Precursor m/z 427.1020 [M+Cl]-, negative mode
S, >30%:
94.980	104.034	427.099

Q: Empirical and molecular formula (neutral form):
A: C20H25ClN2O2S
Q: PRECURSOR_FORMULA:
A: C20H25Cl2N2O2S-
Q: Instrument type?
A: Orbitrap ID-X
Q: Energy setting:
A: NCE 15%
